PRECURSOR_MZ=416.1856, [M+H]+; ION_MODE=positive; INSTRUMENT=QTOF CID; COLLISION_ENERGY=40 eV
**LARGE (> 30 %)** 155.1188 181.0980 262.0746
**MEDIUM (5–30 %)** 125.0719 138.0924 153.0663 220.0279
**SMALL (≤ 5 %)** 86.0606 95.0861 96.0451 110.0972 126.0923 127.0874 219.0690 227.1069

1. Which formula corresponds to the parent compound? C21H26ClN5O2
2. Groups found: lactam; urea; benzene ring; pyrrolidine; pyrazole; aryl chloride
3. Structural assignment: CC(C)c1c(NC(=O)N2CCC(N3CCCC3=O)C2)cnn1-c1ccccc1Cl
